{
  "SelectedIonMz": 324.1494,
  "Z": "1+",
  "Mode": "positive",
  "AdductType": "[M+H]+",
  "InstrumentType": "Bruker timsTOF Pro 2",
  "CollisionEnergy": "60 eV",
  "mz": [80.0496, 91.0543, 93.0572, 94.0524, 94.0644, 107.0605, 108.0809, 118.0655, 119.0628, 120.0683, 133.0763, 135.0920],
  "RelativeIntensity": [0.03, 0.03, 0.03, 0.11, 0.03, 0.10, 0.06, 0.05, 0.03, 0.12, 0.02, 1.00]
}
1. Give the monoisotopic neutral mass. 323.1416
2. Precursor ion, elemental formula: C14H22N5O2S+
3. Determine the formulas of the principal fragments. 135.0920 C8H11N2+, 120.0683 C7H8N2+, 118.0655 C8H8N+, 107.0605 C6H7N2+, 94.0524 C5H6N2+
4. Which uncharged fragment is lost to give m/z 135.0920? C6H11N3O2S
5. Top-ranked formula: C14H21N5O2S
6. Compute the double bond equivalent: 7
7. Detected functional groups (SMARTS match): sulfonamide, imidazole
8. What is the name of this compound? N-({5H,6H,7H,8H-imidazo[1,2-a]pyridin-2-yl}methyl)-N,1,2-trimethyl-1H-imidazole-4-sulfonamide
9. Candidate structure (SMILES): Cc1nc(S(=O)(=O)N(C)Cc2cn3c(n2)CCCC3)cn1C
